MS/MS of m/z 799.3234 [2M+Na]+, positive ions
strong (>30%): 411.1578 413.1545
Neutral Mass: 388.1666
Formula: C20H25ClN4O2
Instrument: Bruker timsTOF Pro 2
Collision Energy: stepped 20/40/60 eV
Ccs: 286.4
